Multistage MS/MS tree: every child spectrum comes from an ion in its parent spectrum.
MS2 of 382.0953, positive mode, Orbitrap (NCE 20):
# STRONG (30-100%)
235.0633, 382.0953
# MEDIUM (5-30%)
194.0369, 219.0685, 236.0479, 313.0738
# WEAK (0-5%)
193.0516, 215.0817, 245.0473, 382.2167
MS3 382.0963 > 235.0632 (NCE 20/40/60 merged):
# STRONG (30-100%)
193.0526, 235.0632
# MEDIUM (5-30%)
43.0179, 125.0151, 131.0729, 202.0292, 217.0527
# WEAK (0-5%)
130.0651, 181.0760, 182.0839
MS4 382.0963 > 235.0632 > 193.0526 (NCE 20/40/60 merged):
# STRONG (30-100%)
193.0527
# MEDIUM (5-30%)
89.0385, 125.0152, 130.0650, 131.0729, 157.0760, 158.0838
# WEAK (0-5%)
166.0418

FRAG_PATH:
C20H17ClN3O3+ -(C8H5NO2)-> C12H12ClN2O+ -(C2H2O)-> C10H10ClN2+
So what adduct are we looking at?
[M+H]+
Which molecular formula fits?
C20H16ClN3O3
SMILES:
CC(=O)C1=NN(c2cccc(Cl)c2C)C2C(=O)N(c3ccccc3)C(=O)C12
Which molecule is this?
3-acetyl-1-(3-chloro-2-methylphenyl)-5-phenyl-3a,6a-dihydropyrrolo[3,4-c]pyrazole-4,6(1H,5H)-dione
